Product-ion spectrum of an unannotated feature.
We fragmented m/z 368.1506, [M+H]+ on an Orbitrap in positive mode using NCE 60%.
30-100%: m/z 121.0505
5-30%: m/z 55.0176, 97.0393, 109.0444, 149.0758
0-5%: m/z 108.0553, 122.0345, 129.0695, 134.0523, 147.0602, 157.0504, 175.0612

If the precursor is [M+H]+, then M = 368.1506 - 1.0073 = 367.1433 Da.
Mass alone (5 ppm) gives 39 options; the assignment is C19H18FN5O2, error -3.1 ppm, RDBE 13.
MS2 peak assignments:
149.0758 C10H10F+, loss of C9H9N5O2
129.0695 C10H9+, loss of C9H10FN5O2
122.0345 C5H4N3O+, loss of C14H15FN2O
121.0505 C5H5N4+, loss of C14H14FNO2
109.0444 C7H6F+, loss of C12H13N5O2; fluorobenzyl
97.0393 C4H5N2O+, loss of C15H14FN3O
55.0176 C3H3O+, loss of C16H16FN5O
Which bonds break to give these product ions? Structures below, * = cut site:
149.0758 *CCCC(*)c1cccc(F)c1
109.0444 *C(*)c1cccc(F)c1
97.0393 *CCc1nc(*)no1
55.0176 *CCC(*)=O
We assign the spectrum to 1-[2-(3-fluorophenyl)pyrrolidin-1-yl]-3-[3-(pyrimidin-2-yl)-1,2,4-oxadiazol-5-yl]propan-1-one, formula C19H18FN5O2, SMILES O=C(CCc1nc(-c2ncccn2)no1)N1CCCC1c1cccc(F)c1.
